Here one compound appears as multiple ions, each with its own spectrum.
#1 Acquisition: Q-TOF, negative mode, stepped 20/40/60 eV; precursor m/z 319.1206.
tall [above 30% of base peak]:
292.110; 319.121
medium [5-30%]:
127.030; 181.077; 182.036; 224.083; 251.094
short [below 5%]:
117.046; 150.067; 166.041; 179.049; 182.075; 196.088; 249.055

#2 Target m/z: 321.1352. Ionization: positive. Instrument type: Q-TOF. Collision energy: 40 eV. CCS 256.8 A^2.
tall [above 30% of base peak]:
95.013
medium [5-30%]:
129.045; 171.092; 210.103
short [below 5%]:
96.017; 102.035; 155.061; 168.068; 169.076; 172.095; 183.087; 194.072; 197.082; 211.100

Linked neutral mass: 320.1279 from 319.1206 as [M-H]-; 320.1279 from 321.1352 as [M+H]+
FORMULA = C18H16N4O2
FRAGMENTS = from the [M-H]- precursor, 292.110 C17H14N3O2-; 251.094 C14H11N4O-; 224.083 C13H10N3O-; 182.036 C10H4N3O-; 181.077 C12H9N2-
SMILES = CCCc1c(NC(=O)c2ccco2)cnn1-c1cccc(C#N)c1
NAME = N-[1-(3-cyanophenyl)-5-propyl-1H-pyrazol-4-yl]furan-2-carboxamide
